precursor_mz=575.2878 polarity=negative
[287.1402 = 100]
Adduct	[2M-H]-
Formula	C16H20N2O3
Instrument	Bruker timsTOF Pro 2
Collision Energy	20 eV
Ccs	236.6
